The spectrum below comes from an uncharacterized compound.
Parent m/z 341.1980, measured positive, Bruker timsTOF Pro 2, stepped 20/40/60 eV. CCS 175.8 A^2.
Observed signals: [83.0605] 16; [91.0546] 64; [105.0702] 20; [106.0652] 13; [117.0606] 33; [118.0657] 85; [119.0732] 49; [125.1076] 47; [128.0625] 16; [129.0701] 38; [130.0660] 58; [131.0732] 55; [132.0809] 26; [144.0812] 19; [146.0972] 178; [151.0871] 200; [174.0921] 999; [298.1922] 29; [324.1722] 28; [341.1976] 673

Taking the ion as [M+H]+, the neutral mass is 341.1980 - 1.0073 = 340.1907 Da.
The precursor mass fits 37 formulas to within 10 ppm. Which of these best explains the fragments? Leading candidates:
C16H25FN4O3 -1.0 ppm, 95%
C19H24N4O2 +2.3 ppm, 95%
C17H29N2O3P -2.5 ppm, 97%
C14H25ClN8 +4.9 ppm, 93%
C16H28N4O2S -7.6 ppm, 94%
Equal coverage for C19H24N4O2 and C17H29N2O3P in the MS/MS; the formula we report is C19H24N4O2 (+2.3 ppm, RDBE 10).
Taking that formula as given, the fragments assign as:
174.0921 C11H12NO+, loss of C8H13N3O
151.0871 C8H11N2O+, loss of C11H14N2O
146.0972 C10H12N+, loss of C9H13N3O2
131.0732 C9H9N+, loss of C10H16N3O2
130.0660 C9H8N+, loss of C10H17N3O2
118.0657 C8H8N+, loss of C11H17N3O2
91.0546 C7H7+, loss of C12H18N4O2; benzyl/tropylium
Assign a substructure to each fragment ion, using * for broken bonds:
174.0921 *Cc1cccc(N2CCCC2=O)c1
151.0871 *C(=O)c1cc(C(C)C)nn1C
91.0546 *Cc1cccc(*)c1
Our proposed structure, CC(C)c1cc(C(=O)NCc2cccc(N3CCCC3=O)c2)n(C)n1, matches the formula C19H24N4O2.
